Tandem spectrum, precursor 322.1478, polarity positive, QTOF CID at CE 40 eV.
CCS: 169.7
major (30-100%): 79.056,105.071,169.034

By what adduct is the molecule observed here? [M+H-H2O]+. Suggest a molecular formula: C17H25NO4S. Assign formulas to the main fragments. 105.071 C8H9+. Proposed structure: C1OCCN(S(=O)(=O)c2ccc(C)cc2C)C1C1CCCC1O.
